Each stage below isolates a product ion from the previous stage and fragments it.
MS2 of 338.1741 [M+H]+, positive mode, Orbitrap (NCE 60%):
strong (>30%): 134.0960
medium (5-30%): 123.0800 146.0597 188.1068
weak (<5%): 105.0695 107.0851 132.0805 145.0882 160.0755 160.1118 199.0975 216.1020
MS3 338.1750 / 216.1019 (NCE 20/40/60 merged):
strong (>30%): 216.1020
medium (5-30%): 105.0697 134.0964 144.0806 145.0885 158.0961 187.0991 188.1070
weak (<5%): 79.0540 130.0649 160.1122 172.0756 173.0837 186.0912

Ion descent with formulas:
C21H24NO3+, minus C8H10O gives C13H14NO2+
formula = C21H23NO3
smiles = Cc1ccc(OC(=O)C2CC(=O)N(c3ccc(C)c(C)c3)C2)cc1C
